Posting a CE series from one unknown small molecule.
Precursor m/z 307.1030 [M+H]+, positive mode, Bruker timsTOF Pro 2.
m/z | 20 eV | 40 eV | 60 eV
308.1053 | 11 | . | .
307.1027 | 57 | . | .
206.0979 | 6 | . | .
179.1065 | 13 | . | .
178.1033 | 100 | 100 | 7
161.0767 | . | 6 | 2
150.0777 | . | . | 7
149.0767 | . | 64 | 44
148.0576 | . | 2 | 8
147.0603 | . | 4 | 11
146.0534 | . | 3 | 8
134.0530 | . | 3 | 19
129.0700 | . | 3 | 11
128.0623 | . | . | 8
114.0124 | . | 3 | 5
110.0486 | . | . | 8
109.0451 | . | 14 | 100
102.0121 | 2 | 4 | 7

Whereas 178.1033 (C11H13FN+) is the most intense fragment under gentle conditions, 109.0451 (C7H6F+) prevails under harsh ones.
Q: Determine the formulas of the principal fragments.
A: 178.1033 C11H13FN+, 149.0767 C10H10F+, 147.0603 C10H8F+, 134.0530 C9H7F+, 129.0700 C10H9+, 109.0451 C7H6F+
Q: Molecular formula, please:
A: C14H15FN4OS
Q: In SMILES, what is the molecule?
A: C1Cc2cc(F)ccc2C(C)N1CC(=O)Nc1nncs1
